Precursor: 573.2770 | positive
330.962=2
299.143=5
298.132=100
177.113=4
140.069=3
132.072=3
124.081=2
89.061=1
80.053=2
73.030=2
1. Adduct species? [2M+Na]+
2. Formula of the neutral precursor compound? C15H18FN3O
3. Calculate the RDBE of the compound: 8
4. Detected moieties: amide, benzene ring, pyrazole, aryl fluoride
5. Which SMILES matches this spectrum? Cc1nn(C)c(C)c1C(=O)NC(C)c1cccc(F)c1
6. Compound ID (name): N-[1-(3-fluorophenyl)ethyl]-1,3,5-trimethyl-1H-pyrazole-4-carboxamide
7. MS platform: Bruker timsTOF Pro 2
8. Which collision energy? stepped 20/40/60 eV
9. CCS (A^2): 223.1
